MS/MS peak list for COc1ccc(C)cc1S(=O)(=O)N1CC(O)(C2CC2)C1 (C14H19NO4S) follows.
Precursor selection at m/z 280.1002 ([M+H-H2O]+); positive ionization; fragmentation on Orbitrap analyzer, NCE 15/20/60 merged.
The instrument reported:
m/e        RA         Ion
================================
65.039     0.15       C5H5+
91.054     1.00       C7H7+
93.070     0.35       C7H9+
94.065     0.16       C6H8N+
95.049     0.26       C6H7O+
137.060    0.15
185.027    0.50       C8H9O3S+
203.037    0.44
